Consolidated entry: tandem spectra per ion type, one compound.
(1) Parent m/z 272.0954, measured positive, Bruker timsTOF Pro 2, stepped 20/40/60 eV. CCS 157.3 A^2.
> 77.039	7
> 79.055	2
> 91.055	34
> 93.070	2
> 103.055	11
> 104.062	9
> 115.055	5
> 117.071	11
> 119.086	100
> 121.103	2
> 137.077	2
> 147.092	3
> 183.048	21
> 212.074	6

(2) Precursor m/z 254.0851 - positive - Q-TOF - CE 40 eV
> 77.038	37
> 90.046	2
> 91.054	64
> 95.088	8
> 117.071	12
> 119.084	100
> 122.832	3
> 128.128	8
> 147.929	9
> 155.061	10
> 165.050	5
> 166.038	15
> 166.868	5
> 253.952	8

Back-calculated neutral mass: 271.0881 from 272.0954 as [M+H]+, 271.0884 from 254.0851 as [M+H-H2O]+.
State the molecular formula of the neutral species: C12H17NO4S. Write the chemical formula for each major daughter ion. from the [M+H-H2O]+ precursor, 119.084 C9H11+; 77.038 C6H5+. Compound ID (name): 3-(2,4,6-trimethylbenzenesulfonamido)propanoic acid. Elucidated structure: Cc1cc(C)c(S(=O)(=O)NCCC(=O)O)c(C)c1.
